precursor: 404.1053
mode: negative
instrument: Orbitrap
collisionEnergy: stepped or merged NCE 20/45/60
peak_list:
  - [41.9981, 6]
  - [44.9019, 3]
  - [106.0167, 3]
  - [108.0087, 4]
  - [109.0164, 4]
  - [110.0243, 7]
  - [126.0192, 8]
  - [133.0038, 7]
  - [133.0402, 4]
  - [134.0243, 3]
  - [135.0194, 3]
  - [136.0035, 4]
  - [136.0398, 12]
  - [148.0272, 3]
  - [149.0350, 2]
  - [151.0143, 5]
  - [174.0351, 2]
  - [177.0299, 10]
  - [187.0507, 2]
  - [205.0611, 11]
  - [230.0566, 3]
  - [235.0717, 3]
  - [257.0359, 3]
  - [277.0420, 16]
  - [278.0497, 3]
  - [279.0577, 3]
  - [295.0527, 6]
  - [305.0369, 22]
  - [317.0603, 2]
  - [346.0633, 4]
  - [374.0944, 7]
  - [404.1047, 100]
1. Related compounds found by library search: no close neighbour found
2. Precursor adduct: [M-H]-
3. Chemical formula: C19H17F2N3O5
4. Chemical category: Organoheterocyclic compounds > Pyridines and derivatives > Pyridinecarboxylic acids and derivatives
5. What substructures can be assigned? amide, lactam, benzene ring, pyridine, aryl fluoride
6. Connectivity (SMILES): N(Cc1ccc(F)cc1F)C(=O)c1cn2c(c(O)c1=O)C(=O)N1C(C)COC1C2
7. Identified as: Cabotegravir
